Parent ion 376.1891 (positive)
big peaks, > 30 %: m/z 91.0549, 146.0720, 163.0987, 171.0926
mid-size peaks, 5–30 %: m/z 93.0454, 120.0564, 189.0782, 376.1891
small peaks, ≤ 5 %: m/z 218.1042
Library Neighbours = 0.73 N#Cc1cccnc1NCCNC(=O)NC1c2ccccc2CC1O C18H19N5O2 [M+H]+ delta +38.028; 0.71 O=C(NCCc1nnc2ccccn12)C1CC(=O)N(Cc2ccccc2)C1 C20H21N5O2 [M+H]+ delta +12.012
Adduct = [M+H]+
Neutral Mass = 375.1808
Candidate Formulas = C20H21N7O (+2.8 ppm), C14H26FN7O2S (-9.2 ppm), C15H32Cl2FN3O2 (-10.0 ppm); 66 CHNOPSFCl formulas within 10 ppm
Formula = C20H21N7O
Fragments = 189.0782 C9H9N4O+; 171.0926 C11H11N2+; 163.0987 C8H11N4+; 146.0720 C8H8N3+; 91.0549 C7H7+
Diagnostic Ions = 91.0549 = benzyl/tropylium
Smiles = c1cc(CNC(=O)NC(C)c2nnc3ccccn23)ccc1Cn1ccnc1
Instrument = Bruker timsTOF Pro 2
Collision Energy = 20/40/60 eV combined
Ccs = 177.5
